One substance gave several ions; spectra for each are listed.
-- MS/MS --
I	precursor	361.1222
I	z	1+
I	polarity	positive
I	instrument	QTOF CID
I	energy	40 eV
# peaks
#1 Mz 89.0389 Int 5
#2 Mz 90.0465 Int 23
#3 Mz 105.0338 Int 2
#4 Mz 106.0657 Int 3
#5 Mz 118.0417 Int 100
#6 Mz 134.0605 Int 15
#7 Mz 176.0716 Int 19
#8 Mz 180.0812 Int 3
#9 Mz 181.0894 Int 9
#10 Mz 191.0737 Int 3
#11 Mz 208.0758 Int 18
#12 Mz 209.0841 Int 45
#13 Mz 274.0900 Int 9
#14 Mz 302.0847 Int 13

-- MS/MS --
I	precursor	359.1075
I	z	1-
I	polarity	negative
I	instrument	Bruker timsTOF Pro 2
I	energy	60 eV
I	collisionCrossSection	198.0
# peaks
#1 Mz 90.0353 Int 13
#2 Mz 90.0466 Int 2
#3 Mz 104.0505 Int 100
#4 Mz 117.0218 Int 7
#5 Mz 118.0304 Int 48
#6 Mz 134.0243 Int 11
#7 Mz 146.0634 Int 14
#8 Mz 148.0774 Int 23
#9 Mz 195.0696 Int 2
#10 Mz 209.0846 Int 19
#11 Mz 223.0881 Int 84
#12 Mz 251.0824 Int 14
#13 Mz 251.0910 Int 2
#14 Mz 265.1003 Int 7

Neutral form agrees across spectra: 360.1149 from 361.1222 as [M+H]+, 360.1148 from 359.1075 as [M-H]-.
FORMULA	C18H20N2O4S
FRAGMENTS	from the [M-H]- precursor, 251.0824 C15H11N2O2-; 223.0881 C14H11N2O-; 148.0774 C9H10NO-; 118.0304 C7H4NO-; 104.0505 C7H6N-
NAME	4-(acetamidomethyl)-N-[4-(ethanesulfonyl)phenyl]benzamide
SMILES	CCS(=O)(=O)c1ccc(NC(=O)c2ccc(CNC(C)=O)cc2)cc1
